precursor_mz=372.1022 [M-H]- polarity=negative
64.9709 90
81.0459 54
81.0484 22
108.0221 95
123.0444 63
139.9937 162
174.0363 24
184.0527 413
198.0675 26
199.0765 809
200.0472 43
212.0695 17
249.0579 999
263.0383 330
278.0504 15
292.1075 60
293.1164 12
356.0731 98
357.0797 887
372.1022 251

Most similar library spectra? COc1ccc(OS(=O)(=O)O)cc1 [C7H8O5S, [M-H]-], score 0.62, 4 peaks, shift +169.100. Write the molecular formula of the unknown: C18H19N3O4S. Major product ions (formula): 357.0797 C17H15N3O4S-, 356.0731 C17H14N3O4S-, 263.0383 C13H11O4S-, 199.0765 C13H11O2-, 139.9937 C4H2N3OS-. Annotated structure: COc1ccc(Oc2ccc(S(=O)(=O)NCc3ccnn3C)cc2)cc1. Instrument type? Bruker timsTOF Pro 2. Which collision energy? 40 eV. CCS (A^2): 192.0.
